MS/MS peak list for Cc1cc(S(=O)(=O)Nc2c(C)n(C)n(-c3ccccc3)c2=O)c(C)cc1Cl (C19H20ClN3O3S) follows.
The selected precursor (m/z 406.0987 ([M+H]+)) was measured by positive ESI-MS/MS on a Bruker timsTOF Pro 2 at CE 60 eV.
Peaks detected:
83.061 100 C4H7N2+
84.068 15 C4H8N2+
93.058 5
106.066 2
109.040 4 C5H5N2O+
147.056 7
173.072 2
202.098 21 C11H12N3O+
Ion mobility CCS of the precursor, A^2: 191.3
